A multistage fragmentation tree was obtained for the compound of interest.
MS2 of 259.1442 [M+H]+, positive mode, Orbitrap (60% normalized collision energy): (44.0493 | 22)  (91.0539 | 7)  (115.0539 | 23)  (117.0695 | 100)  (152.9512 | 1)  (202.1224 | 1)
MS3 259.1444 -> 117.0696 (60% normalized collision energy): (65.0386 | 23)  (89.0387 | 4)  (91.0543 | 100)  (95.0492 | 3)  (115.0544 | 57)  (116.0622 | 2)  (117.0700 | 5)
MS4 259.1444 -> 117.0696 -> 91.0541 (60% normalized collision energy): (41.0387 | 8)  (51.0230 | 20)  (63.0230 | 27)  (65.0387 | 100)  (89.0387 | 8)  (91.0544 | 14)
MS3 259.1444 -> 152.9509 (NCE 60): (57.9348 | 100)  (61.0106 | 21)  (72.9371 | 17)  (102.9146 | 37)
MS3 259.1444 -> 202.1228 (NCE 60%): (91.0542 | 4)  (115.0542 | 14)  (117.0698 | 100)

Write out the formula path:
C15H19N2O2+ -(C6H10N2O2)-> C9H9+ -(C2H2)-> C7H7+
C15H19N2O2+ -(C2H3NO)-> C13H16NO+
Formula: C15H18N2O2
Smiles: O=C1CN(C(=O)C2Cc3ccccc3C2)CCCN1
